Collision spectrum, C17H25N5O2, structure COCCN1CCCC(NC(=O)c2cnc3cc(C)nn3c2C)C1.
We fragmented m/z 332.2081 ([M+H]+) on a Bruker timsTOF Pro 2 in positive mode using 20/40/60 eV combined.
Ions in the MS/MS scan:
mz 174.0668 intens 100
mz 332.2086 intens 94
mz 142.1229 intens 40
mz 108.0560 intens 12
mz 257.1400 intens 11
mz 146.0717 intens 10
mz 110.0968 intens 6
mz 84.0813 intens 5
mz 147.0558 intens 4
mz 105.0451 intens 4
mz 119.0610 intens 3
mz 133.0400 intens 3
mz 300.1821 intens 3
mz 78.0343 intens 3
